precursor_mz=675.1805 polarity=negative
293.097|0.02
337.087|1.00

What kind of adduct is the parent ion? [2M-H]-. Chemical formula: C15H18N2O5S. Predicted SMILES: Cc1ccc(NC(=O)C2CC2C(=O)O)cc1N1CCCS1(=O)=O. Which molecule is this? 2-{[3-(1,1-dioxo-1lambda6,2-thiazolidin-2-yl)-4-methylphenyl]carbamoyl}cyclopropane-1-carboxylic acid. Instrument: Bruker timsTOF Pro 2. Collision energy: 40 eV. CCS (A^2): 247.6.
